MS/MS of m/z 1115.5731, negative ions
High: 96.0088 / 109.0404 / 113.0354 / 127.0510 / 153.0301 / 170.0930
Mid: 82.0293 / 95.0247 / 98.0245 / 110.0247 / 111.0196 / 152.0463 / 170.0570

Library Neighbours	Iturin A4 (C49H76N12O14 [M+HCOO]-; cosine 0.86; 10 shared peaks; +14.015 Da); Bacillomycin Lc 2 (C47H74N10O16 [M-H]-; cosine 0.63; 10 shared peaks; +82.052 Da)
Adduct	[M+HCOO]-
Neutral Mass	1070.5760
Formula	C50H78N12O14
Precursor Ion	C51H79N12O16-
Np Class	Amino acids and Peptides; Oligopeptides
Smiles	CC(C)CCCCCCCCCCC1CC(=O)NC(CC(N)=O)C(=O)NC(Cc2ccc(O)cc2)C(=O)NC(CC(N)=O)C(=O)NC(CCC(N)=O)C(=O)N2CCCC2C(=O)NC(CC(N)=O)C(=O)NC(CO)C(=O)N1
Name	Iturin A6
Reported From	Bacillus amyloliquefaciens
Instrument	Orbitrap ID-X
Collision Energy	merged NCE 15/20/60
